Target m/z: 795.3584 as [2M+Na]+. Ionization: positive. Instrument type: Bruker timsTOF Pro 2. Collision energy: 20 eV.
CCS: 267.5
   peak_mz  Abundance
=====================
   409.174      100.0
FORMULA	C21H26N2O5
PRECURSOR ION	C42H52N4NaO10+
FRAGMENTS	409.174 C21H26N2NaO5+
